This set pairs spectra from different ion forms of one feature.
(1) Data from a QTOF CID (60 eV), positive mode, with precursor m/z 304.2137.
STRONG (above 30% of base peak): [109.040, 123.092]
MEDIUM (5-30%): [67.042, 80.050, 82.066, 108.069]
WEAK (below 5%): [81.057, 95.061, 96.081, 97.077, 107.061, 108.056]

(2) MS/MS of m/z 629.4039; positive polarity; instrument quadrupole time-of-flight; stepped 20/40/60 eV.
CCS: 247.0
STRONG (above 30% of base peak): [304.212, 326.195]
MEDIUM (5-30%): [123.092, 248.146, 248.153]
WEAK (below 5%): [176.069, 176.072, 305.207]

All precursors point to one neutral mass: 303.2064 from 304.2137 as [M+H]+; 303.2073 from 629.4039 as [2M+Na]+.
What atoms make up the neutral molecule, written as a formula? C16H25N5O. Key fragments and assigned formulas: from the [2M+Na]+ precursor, 326.195 C16H25N5NaO+, 248.153 C12H18N5O+, 123.092 C7H11N2+. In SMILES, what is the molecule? Cc1n[nH]c(C)c1CCNC(=O)c1cc(C)n(C(C)(C)C)n1. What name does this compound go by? 1-tert-butyl-N-[2-(3,5-dimethyl-1H-pyrazol-4-yl)ethyl]-5-methyl-1H-pyrazole-3-carboxamide.
